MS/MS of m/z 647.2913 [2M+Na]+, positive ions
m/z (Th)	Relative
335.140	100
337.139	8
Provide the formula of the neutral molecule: C15H24N2O3S
Instrument: Bruker timsTOF Pro 2
Which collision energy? 40 eV
Collision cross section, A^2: 247.4
